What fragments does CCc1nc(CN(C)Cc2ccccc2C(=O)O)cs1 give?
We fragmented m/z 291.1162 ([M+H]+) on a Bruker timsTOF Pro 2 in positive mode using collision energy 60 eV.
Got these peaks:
70.9950  100 | 77.0383  31 "C6H5+" | 79.0541  19 "C6H7+" | 91.0545  11 "C7H7+" | 107.0500  6 "C7H7O+" | 119.0495  2 "C8H7O+" | 126.0377  17 "C6H8NS+" | 133.0282  4 "C8H5O2+" | 135.0443  21 "C8H7O2+"
Collision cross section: 163.3
